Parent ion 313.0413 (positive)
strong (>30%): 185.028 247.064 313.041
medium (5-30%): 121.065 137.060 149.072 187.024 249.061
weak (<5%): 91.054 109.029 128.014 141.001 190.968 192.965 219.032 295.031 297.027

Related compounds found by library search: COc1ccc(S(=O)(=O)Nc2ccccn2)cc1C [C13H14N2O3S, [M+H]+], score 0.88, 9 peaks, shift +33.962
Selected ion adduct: [M+H]+
Possible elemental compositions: C13H13ClN2O3S (+1.5 ppm), C11H9F5N2OS (-5.0 ppm), C14H14ClO4P (+7.1 ppm); 91 CHNOPSFCl formulas within 10 ppm
Which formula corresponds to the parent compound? C13H13ClN2O3S
Q: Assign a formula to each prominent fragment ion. 295.031 C13H12ClN2O2S+; 190.968 C5H4ClN2O2S+; 185.028 C8H9O3S+; 121.065 C8H9O+
List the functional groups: sulfonamide; benzene ring; pyridine; aryl chloride
Best-matching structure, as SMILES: S(=O)(=O)(Nc1ccc(Cl)cn1)c1ccc(OCC)cc1
Which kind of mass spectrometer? Bruker timsTOF Pro 2
Which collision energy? 20 eV
CCS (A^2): 171.0
